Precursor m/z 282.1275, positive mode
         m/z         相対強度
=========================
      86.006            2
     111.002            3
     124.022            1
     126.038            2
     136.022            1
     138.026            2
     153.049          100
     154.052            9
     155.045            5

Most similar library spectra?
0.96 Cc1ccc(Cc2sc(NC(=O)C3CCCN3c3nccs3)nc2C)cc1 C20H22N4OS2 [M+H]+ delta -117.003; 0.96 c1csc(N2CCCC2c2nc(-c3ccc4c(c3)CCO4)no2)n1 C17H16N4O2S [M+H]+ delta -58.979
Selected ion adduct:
[M+H]+
Monoisotopic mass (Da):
281.1198
Which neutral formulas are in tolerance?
C11H13F2N7 (+0.6 ppm), C13H19N3O2S (+1.5 ppm), C15H17F2NO2 (-8.9 ppm); 20 CHNOPSFCl formulas within 10 ppm
Formula:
C13H19N3O2S
Annotate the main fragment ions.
153.049 C7H9N2S+
Functional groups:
amide, pyrrolidine, thiazole
Predicted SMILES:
O=C(NC1CCOCC1)C1CCCN1c1nccs1
Instrument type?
Bruker timsTOF Pro 2
Collision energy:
40 eV
Collision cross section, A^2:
165.5
